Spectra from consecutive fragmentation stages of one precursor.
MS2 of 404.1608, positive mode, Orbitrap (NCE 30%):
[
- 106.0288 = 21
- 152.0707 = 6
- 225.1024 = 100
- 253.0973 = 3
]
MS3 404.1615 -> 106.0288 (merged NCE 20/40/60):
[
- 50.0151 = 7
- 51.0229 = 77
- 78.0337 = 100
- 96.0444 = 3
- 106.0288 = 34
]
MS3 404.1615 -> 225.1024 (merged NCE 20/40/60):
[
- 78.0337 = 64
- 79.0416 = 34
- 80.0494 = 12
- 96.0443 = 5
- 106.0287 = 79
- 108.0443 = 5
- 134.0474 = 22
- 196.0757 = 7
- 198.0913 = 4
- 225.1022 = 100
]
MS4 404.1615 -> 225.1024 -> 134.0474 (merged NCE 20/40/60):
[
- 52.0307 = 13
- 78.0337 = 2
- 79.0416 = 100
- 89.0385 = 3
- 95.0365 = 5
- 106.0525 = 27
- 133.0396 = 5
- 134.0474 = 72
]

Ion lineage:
C23H22N3O4+ -(C17H18N2O3)-> C6H4NO+
C23H22N3O4+ -(C9H9NO3)-> C14H13N2O+ -(C7H7)-> C7H6N2O+
Adduct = [M+H]+
Formula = C23H21N3O4
Smiles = O=C(NC(Cc1ccccc1)C(=O)Nc1ccc2c(c1)OCCO2)c1cccnc1
